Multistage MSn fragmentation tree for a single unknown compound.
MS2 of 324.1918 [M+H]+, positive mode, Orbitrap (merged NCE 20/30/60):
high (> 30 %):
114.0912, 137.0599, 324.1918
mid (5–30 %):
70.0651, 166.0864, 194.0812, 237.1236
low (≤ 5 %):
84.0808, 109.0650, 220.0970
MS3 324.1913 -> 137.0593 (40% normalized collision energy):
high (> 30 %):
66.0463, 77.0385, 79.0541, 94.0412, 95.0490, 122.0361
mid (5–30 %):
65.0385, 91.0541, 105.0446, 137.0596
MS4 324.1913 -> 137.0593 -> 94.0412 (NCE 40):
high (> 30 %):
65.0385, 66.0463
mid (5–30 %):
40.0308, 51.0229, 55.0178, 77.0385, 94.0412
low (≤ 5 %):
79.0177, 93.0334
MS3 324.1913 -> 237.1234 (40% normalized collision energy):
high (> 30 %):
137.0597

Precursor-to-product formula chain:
C16H26N3O4+ -(C8H17N3O2)-> C8H9O2+ -(C2H3O)-> C6H6O+
C16H26N3O4+ -(C4H9NO)-> C12H17N2O3+
FORMULA	C16H25N3O4
SMILES	COc1cccc(CNCCN2CCOCC2)c1OCC(N)=O
